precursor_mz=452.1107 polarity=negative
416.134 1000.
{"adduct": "[M+Cl]-", "candidate_formulas": "C20H18F3N5O2 (+0.1 ppm), C16H25FN5O3PS (+3.2 ppm), C24H26Cl2FN (-3.2 ppm); 79 CHNOPSFCl formulas within 5 ppm", "formula": "C20H18F3N5O2", "fragments": "416.134 C20H17F3N5O2-", "smiles": "O=C(Nc1ccc(C(F)(F)F)cc1)N1CCN(c2ccc(-c3ccco3)nn2)CC1", "instrument": "Orbitrap ID-X", "collision_energy": "15% (normalized)"}
